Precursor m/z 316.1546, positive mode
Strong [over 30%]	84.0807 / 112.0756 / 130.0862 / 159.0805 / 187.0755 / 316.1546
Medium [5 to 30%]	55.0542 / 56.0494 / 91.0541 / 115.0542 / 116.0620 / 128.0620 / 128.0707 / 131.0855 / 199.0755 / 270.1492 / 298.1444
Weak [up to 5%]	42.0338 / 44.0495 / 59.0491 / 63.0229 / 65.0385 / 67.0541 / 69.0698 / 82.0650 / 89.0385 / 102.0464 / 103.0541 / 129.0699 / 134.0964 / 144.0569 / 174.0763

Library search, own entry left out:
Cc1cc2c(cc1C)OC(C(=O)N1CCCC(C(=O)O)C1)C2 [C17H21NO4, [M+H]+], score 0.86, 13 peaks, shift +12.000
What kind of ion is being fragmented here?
[M+H]+
Monoisotopic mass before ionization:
315.1471
Possible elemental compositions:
C18H21NO4 (+0.8 ppm), C11H21N7O2S (-1.3 ppm), C12H27Cl2N3O2 (-2.2 ppm); 17 CHNOPSFCl formulas within 5 ppm
What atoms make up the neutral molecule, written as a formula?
C18H21NO4
Formula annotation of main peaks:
187.0755 C12H11O2+; 159.0805 C11H11O+; 130.0862 C6H12NO2+; 112.0756 C6H10NO+; 84.0807 C5H10N+
Which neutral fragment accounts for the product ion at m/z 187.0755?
C6H11NO2
Report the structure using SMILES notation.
Cc1ccc2c(CC(=O)N3CCCC(C(=O)O)C3)coc2c1C
Instrument:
Orbitrap ID-X, MSn scans merged into one pseudo-MS2
Which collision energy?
stepped or merged NCE 20/30/40/60
